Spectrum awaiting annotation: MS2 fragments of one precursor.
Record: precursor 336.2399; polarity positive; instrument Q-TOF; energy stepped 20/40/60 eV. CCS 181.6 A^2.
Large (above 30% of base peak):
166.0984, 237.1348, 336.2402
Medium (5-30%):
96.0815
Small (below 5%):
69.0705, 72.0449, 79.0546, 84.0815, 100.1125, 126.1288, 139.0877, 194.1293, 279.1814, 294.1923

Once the [M+H]+ adduct is accounted for, M = 336.2399 - 1.0073 = 335.2326 Da.
formula_candidates=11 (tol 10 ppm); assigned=C17H29N5O2; error=+1.5 ppm; rdbe=6
What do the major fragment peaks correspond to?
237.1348 C11H17N4O2+, loss of C6H13N
166.0984 C8H12N3O+, loss of C9H18N2O
96.0815 C6H10N+, loss of C11H20N4O2
Possible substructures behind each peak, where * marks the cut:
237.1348 *CCNC(=O)Cn1nc2n(c1=O)CCCCC2
166.0984 *Cn1nc2n(c1=O)CCCCC2
96.0815 *N(C(C)C)C1CC1
The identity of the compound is CC(C)N(CCNC(=O)Cn1nc2n(c1=O)CCCCC2)C1CC1, formula C17H29N5O2.
Alternative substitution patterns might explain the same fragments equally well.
